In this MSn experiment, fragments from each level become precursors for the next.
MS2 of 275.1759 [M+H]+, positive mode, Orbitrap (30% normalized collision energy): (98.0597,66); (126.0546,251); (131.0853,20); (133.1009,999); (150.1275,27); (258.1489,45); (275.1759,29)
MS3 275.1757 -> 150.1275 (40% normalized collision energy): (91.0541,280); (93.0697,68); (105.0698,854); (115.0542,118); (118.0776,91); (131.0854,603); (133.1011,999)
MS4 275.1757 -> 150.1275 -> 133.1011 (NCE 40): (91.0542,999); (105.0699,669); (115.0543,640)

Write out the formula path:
C16H23N2O2+ -(C6H7NO2)-> C10H16N+ -(H3N)-> C10H13+
1. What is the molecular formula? C16H22N2O2
2. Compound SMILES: C1(=O)CC(C(=O)NCCc2c(C)cccc2C)CCN1
